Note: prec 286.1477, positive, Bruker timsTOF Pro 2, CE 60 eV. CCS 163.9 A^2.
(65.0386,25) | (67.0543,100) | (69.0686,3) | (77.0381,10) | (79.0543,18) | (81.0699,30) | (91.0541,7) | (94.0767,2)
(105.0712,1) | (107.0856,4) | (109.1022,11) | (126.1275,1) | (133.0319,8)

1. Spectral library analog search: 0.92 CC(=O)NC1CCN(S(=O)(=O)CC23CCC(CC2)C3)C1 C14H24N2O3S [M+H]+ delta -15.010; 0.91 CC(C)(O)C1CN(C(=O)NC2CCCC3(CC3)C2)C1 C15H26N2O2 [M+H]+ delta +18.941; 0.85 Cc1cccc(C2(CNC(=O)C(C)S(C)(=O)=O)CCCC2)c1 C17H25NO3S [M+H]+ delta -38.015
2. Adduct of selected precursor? [M+H]+
3. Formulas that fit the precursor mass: C14H23NO3S (+2.0 ppm), C10H22F2N3O2P (-4.7 ppm), C10H23NO8 (-6.8 ppm); 18 CHNOPSFCl formulas within 10 ppm
4. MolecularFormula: C14H23NO3S
5. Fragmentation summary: 81.0699 C6H9+; 67.0543 C5H7+; 65.0386 C5H5+
6. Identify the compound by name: 1,1-dioxo-N-{spiro[2.5]octan-6-yl}-1lambda6-thiane-4-carboxamide
7. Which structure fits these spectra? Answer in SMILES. O=C(NC1CCC2(CC1)CC2)C1CCS(=O)(=O)CC1
